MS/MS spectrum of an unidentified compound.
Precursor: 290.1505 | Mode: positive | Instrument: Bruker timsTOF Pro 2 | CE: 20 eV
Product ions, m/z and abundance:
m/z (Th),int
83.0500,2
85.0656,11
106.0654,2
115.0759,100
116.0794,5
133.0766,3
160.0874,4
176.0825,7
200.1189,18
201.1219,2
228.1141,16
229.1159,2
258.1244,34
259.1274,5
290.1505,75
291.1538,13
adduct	[M+H]+
neutral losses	CH4O (methanol) to 258.1244
formula	C15H19N3O3
smiles	CCc1ccnc(-c2noc(C3(OC)CCOCC3)n2)c1
